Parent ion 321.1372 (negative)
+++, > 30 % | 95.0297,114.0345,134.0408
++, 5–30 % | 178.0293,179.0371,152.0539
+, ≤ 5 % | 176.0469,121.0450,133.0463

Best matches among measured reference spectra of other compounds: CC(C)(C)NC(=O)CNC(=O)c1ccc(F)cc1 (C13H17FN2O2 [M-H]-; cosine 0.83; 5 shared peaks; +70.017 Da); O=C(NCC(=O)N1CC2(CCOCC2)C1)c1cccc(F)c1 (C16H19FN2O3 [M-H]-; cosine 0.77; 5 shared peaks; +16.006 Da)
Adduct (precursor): [M-H]-
Q: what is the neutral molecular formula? C15H19FN4O3
Which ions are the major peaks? 152.0539 C8H7FNO-, 134.0408 C8H5FN-, 114.0345 C8H4N-, 95.0297 C6H4F-
Compound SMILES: NC(=O)N1CCCN(C(=O)CNC(=O)c2cccc(F)c2)CC1
Identify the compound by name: 4-{2-[(3-fluorophenyl)formamido]acetyl}-1,4-diazepane-1-carboxamide
Instrument: Bruker timsTOF Pro 2
Energy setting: 60 eV
Collision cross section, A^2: 171.3
